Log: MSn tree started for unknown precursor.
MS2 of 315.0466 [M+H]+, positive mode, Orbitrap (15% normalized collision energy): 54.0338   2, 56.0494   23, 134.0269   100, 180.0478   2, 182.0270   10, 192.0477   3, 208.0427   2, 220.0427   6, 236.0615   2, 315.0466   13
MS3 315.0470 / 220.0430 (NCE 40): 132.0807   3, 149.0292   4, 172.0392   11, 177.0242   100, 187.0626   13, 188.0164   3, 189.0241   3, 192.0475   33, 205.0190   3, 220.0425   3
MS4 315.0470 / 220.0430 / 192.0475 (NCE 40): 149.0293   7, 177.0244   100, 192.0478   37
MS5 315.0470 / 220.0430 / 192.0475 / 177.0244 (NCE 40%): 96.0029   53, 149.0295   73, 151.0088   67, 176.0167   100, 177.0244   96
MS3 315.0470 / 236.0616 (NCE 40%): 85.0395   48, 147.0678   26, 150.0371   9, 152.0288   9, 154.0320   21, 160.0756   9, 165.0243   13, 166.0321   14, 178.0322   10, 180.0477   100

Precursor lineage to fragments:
C12H15N2O4S2+, minus CH5NO2S gives C11H10NO2S+, minus CO gives C10H10NOS+, minus CH3 gives C9H7NOS+
C12H15N2O4S2+, minus CH3O2S gives C11H12N2O2S+
1. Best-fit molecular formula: C12H14N2O4S2
2. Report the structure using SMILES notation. COc1cccc2sc(OC3CN(S(C)(=O)=O)C3)nc12
